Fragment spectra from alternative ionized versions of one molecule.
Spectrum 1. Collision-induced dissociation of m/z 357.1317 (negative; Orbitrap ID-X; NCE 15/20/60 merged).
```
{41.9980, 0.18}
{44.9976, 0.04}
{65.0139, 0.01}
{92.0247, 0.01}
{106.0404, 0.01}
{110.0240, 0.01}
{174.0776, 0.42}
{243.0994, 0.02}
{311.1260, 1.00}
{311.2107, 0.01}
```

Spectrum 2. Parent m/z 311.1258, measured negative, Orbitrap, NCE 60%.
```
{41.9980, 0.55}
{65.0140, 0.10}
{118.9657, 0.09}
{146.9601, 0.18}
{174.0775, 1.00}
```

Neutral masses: 312.1335 from 357.1317 as [M+HCOO]-; 312.1331 from 311.1258 as [M-H]-.
{"formula": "C15H16N6O2", "fragments": "from the [M+HCOO]- precursor, 311.1260 C15H15N6O2-, 41.9980 CNO-", "smiles": "c1c(NCCNC(=O)c2ccco2)ncnc1-n1ccnc1C"}
